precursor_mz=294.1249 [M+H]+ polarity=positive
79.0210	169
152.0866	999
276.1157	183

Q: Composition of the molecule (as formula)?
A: C14H16FN3O3
Q: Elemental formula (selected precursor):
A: C14H17FN3O3+
Q: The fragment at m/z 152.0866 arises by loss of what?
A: C5H6N2O3
Q: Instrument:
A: Orbitrap ID-X
Q: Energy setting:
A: 20% (normalized)
